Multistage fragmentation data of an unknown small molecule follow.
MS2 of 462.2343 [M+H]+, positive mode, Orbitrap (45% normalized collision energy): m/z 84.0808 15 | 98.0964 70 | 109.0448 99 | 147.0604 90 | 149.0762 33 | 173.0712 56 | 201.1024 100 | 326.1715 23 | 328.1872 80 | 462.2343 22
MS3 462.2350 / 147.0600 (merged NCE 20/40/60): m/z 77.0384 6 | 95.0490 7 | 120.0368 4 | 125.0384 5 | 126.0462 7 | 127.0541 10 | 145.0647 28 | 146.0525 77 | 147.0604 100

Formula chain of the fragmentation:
C28H30F2N3O+, minus C18H22FN3O gives C10H8F+
- What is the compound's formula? C28H29F2N3O
- So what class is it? Diphenylmethanes
- Output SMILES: [nH]1c(=O)n(C2CCN(CCCC(c3ccc(F)cc3)c3ccc(F)cc3)CC2)c2ccccc12
- Title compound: pimozide
